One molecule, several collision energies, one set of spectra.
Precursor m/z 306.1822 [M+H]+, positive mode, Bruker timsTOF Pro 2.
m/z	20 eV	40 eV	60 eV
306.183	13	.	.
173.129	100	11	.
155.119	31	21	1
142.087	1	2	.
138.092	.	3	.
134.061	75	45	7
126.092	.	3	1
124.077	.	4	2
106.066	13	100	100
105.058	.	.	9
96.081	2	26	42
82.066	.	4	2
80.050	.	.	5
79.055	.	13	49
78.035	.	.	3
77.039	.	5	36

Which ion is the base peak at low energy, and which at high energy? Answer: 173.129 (C8H17N2O2+) and 106.066 (C7H8N+), respectively.
For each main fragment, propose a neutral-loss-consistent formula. 173.129 C8H17N2O2+; 155.119 C8H15N2O+; 134.061 C8H8NO+; 106.066 C7H8N+; 96.081 C6H10N+; 79.055 C6H7+; 77.039 C6H5+
So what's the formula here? C16H23N3O3
Connectivity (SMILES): CNC(=O)CC1(O)CCCN(C(=O)c2cc[nH]c2C2CC2)C1
